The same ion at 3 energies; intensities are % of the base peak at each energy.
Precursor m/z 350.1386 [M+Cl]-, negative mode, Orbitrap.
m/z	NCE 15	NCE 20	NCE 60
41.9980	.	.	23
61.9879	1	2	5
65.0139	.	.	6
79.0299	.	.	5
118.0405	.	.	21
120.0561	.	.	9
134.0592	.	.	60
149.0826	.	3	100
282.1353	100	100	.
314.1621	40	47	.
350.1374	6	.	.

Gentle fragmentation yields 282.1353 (C15H16N5O-) as the main ion, while stronger fragmentation makes 149.0826 (C7H9N4-) the main ion.
FRAGMENTS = 314.1621 C16H20N5O2-; 282.1353 C15H16N5O-; 149.0826 C7H9N4-; 118.0405 C6H4N3-; 41.9980 CNO-
FORMULA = C16H21N5O2
SMILES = CC(C)C(NC(=O)C1CCCC(=O)N1)c1nnc2ccccn12
